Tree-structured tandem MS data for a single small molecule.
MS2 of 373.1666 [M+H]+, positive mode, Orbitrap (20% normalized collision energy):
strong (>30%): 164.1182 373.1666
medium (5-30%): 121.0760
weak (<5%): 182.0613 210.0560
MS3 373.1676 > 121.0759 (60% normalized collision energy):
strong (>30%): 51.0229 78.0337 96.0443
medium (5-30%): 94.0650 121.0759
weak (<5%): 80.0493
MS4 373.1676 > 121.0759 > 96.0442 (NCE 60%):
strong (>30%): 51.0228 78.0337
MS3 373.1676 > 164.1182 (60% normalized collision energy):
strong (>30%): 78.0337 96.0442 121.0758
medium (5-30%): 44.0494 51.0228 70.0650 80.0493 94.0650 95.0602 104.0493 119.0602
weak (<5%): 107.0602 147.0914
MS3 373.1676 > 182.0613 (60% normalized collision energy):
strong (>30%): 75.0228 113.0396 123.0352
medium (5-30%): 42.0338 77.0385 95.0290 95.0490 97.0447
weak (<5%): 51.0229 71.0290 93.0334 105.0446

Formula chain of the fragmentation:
C19H22FN4O3+ -(C12H13FN2O3)-> C7H9N2+
C19H22FN4O3+ -(C10H8FNO3)-> C9H14N3+
C19H22FN4O3+ -(C10H13N3O)-> C9H9FNO2+
Formula: C19H21FN4O3
Smiles: O=C(COc1ccc(F)cc1)NCC(=O)N1CCN(c2ccccn2)CC1
Name: 2-(4-FLUOROPHENOXY)-N-{2-OXO-2-[4-(PYRIDIN-2-YL)PIPERAZIN-1-YL]ETHYL}ACETAMIDE
